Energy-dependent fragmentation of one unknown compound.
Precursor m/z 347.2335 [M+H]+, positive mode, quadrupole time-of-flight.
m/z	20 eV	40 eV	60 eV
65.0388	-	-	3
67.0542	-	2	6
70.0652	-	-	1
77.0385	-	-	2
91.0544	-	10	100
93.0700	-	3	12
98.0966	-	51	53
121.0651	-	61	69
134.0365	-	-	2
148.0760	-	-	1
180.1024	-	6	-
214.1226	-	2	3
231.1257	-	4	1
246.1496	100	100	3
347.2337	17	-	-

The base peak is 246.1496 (C15H20NO2+) when the collision energy is low and 91.0544 (C7H7+) when it is high.
Question: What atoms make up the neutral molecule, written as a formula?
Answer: C20H30N2O3
Question: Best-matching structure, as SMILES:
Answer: COc1ccccc1CC(=O)N(C)C1CCCC1N1CCC(OC)C1
Question: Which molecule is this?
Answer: 2-(2-methoxyphenyl)-N-[(1R,2S)-2-(3-methoxypyrrolidin-1-yl)cyclopentyl]-N-methylacetamide
